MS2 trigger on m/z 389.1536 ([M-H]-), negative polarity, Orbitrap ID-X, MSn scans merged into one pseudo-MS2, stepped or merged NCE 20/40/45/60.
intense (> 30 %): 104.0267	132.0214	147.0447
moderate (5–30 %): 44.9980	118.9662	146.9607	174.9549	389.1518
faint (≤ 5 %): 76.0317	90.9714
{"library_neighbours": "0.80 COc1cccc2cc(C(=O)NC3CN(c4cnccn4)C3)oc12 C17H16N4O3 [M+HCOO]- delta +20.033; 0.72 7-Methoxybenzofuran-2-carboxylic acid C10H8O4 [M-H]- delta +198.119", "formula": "C20H26N2O4S", "fragments": "147.0447 C9H7O2-, 132.0214 C8H4O2-, 104.0267 C7H4O-", "smiles": "COc1cccc2cc(C(=O)NCC3(N4CCOCC4)CCSCC3)oc12"}
